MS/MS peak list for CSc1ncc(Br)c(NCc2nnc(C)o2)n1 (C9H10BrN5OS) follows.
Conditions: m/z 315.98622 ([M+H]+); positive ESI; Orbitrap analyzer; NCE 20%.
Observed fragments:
strong (>30%): 231.95380 [C6H7BrN3S+] 256.94891 315.98611 [C9H11BrN5OS+]
weak (<5%): 60.04434 85.03957 [C3H5N2O+] 247.94870
